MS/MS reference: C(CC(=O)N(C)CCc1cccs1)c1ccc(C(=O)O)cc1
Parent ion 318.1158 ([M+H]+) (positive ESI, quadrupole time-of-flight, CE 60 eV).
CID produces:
intense: 77.039,103.055,111.027. moderate: 67.055,79.055,85.011,91.055,105.070,107.050,131.050,135.044. faint: 109.011.
